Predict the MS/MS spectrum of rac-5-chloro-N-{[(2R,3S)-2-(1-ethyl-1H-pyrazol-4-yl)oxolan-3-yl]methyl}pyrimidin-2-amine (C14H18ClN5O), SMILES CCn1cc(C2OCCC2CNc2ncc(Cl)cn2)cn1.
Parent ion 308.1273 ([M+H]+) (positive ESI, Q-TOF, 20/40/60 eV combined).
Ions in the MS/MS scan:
179.1189 16
167.1190 100
149.1081 8
142.0173 46
137.1079 5
121.0768 7
115.0061 6
112.9907 5
109.0772 4
94.0657 5
Collision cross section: 169.7
